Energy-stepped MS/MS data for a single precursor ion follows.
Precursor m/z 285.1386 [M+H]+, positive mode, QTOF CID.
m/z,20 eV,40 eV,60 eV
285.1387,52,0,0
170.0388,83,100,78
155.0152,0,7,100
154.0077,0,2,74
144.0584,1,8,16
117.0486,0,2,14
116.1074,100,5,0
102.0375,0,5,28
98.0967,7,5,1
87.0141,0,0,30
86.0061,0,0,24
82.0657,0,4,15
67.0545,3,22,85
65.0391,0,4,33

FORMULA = C12H20N4O2S
SMILES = CC(C)c1nsc(NC(=O)N(C)CC2CC(O)C2)n1
